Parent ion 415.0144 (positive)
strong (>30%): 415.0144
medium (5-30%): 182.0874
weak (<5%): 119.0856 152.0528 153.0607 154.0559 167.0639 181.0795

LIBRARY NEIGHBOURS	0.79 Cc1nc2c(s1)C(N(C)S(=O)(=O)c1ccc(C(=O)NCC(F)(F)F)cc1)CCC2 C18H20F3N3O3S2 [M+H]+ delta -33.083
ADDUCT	[M+H]+
FORMULA	C16H19BrN2O2S2
SMILES	O=S(=O)(c1cc(C)ccc1Br)N(C)C1CCCc2nc(C)sc21
INSTRUMENT	Orbitrap ID-X
COLLISION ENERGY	20% (normalized)
